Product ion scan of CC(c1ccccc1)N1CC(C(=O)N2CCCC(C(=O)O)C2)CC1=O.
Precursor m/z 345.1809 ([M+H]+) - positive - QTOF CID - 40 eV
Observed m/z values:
105.0703:999[C8H9+] 184.0977:530[C9H14NO3+] 212.0927:450[C10H14NO4+] 112.0762:416[C6H10NO+] 166.0871:344[C9H12NO2+] 130.0868:195[C6H12NO2+] 223.1087:126[C11H15N2O3+] 84.0811:108[C5H10N+] 194.0817:78[C10H12NO3+] 103.0547:60[C8H7+] 84.0448:49[C4H6NO+] 79.0545:48[C6H7+] 138.0918:48[C8H12NO+] 77.0390:41[C6H5+] 195.1139:38[C10H15N2O2+] 112.0398:32[C5H6NO2+] 241.1187:31[C11H17N2O4+] 124.0764:25[C7H10NO+]
Ion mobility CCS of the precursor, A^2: 180.2
